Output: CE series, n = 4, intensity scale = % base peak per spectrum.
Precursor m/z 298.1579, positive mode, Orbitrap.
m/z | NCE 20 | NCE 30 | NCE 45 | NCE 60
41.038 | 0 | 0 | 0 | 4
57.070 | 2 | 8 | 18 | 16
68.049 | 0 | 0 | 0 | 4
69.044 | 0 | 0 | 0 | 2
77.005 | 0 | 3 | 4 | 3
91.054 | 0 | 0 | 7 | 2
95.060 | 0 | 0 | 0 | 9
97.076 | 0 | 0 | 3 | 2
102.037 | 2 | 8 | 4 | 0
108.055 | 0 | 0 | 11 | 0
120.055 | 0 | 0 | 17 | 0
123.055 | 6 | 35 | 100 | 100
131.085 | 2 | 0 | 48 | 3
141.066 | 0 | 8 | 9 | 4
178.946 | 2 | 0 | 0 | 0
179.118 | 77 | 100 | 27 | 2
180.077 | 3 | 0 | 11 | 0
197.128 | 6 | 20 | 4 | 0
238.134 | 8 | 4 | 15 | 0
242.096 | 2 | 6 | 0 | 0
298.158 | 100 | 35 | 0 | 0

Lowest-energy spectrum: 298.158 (C14H24N3O2S+) on top. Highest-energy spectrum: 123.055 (C6H7N2O+) on top.
{"adduct": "[M+H]+", "fragments": "179.118 C10H15N2O+, 123.055 C6H7N2O+, 120.055 C6H6N3+, 108.055 C5H6N3+, 57.070 C4H9+", "formula": "C14H23N3O2S", "smiles": "CCc1c(C(=O)N2CC[S+]([O-])CC2)cnn1CC(C)C"}
